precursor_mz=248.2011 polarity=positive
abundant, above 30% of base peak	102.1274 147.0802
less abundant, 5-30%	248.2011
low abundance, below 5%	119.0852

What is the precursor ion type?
[M+H]+
State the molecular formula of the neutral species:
C16H25NO
Give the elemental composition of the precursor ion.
C16H26NO+
What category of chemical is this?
Benzenoids / Tetralins
Groups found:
phenol, tertiary amine, benzene ring
Can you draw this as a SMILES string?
CCCN(CCC)C1CCc2cccc(O)c2C1
Identified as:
8-OH-Dpat
Instrument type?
Orbitrap ID-X
Which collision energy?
30% (normalized)
